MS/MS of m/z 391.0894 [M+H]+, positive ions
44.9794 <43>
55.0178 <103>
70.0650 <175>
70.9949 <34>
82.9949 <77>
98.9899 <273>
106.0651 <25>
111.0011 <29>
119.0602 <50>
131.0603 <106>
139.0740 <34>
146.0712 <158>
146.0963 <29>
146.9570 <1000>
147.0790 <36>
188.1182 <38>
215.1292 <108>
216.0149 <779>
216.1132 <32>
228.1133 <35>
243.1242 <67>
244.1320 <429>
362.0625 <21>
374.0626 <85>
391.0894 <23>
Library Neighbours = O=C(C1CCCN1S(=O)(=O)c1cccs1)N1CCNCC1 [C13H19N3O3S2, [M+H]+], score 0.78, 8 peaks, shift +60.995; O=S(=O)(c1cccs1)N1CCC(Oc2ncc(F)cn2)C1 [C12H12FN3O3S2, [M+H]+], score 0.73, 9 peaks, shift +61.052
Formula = C17H18N4O3S2
Rdbe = 11
Smiles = NCc1ccc(-c2noc(C3CCCN3S(=O)(=O)c3cccs3)n2)cc1
Instrument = Orbitrap ID-X, MSn scans merged into one pseudo-MS2
Collision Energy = merged NCE 15/20/40/60
